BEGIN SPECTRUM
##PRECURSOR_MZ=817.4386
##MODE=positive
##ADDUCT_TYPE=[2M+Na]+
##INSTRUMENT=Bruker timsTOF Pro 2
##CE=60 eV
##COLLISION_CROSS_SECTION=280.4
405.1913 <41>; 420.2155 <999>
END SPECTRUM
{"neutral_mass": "397.2253", "formula": "C24H31NO4"}
